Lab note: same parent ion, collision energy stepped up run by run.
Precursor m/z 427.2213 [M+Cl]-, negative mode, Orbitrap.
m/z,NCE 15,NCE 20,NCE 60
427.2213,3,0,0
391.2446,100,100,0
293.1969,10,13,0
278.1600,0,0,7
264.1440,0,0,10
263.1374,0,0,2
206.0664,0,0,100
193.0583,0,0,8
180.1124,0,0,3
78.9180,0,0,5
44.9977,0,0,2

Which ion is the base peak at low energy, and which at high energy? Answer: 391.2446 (C19H31N6O3-) and 206.0664 (C8H8N5O2-), respectively.
Q: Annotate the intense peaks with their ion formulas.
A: 391.2446 C19H31N6O3-, 264.1440 C12H18N5O2-, 206.0664 C8H8N5O2-
Q: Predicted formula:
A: C19H32N6O3
Q: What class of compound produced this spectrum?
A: Purines and purine derivatives
Q: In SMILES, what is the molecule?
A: CC(C)CCNC(=O)Cn1c(NCCC(C)C)nc2c1c(=O)n(C)c(=O)n2C
